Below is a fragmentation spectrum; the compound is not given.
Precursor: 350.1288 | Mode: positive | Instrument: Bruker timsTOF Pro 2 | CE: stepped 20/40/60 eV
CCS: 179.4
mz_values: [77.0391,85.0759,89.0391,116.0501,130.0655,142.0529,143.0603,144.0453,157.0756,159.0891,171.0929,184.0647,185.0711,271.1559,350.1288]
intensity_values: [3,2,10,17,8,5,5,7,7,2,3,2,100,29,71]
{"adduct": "[M+H]+", "neutral_mass": "349.1209", "precursor_ion": "C15H20N5O3S+", "fragments": "271.1559 C15H19N4O+, 185.0711 C11H9N2O+, 143.0603 C9H7N2+, 77.0391 C6H5+", "diagnostic_ions": "77.0391 = phenyl", "formula": "C15H19N5O3S", "rdbe": "9", "groups": "amide; sulfonamide; benzene ring; piperazine; pyrazole", "smiles": "Cc1cc(C(=O)N2CCN(S(N)(=O)=O)CC2)nn1-c1ccccc1"}
